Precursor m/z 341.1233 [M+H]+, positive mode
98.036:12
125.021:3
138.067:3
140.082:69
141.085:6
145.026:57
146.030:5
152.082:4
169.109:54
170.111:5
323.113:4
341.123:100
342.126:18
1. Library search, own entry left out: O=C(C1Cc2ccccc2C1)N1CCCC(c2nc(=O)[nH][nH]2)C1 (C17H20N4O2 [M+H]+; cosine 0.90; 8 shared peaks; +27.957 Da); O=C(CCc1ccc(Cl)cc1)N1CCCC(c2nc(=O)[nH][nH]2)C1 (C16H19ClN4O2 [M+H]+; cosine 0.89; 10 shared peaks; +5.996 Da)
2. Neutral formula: C15H15F3N4O2
3. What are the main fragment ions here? 323.113 C15H14F3N4O+; 145.026 C7H4F3+; 140.082 C6H10N3O+
4. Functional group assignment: amide; benzene ring; piperidine; aryl fluoride
5. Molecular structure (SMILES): O=C(Cc1cc(F)c(F)cc1F)N1CCCC(c2nc(=O)[nH][nH]2)C1
6. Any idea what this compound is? 5-{1-[2-(2,4,5-trifluorophenyl)acetyl]piperidin-3-yl}-2,3-dihydro-1H-1,2,4-triazol-3-one
7. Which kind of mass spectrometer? Bruker timsTOF Pro 2
8. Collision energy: stepped 20/40/60 eV
9. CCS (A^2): 170.7
